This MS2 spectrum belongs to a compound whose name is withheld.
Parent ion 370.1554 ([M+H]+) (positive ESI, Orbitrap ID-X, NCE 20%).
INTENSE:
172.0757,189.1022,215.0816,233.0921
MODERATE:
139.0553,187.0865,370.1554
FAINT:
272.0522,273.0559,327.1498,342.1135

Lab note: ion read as [M+H]+, so M = 370.1554 - 1.0073 = 369.1481 Da.
Taking C20H20FN3O3 from the 40 candidates at 5 ppm (-2.0 ppm error, RDBE 12).
Consistent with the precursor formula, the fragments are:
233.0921 C12H13N2O3+, loss of C8H8FN
215.0816 C12H11N2O2+, loss of C8H10FNO
189.1022 C11H13N2O+, loss of C9H8FNO2
187.0865 C11H11N2O+, loss of C9H10FNO2
172.0757 C11H10NO+, loss of C9H11FN2O2
Substructure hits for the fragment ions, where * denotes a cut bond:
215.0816 *C(=O)N1CCC2(C1)C(=O)Nc1ccccc12
189.1022 *N1CCC2(C1)C(=O)Nc1ccccc12
187.0865 *N1CCC2(C1)C(=O)Nc1ccccc12
172.0757 *CCC1(C*)C(=O)Nc2ccccc21
Annotation: COc1cc(F)cc(CNC(=O)N2CCC3(C2)C(=O)Nc2ccccc23)c1, C20H20FN3O3
Caveat: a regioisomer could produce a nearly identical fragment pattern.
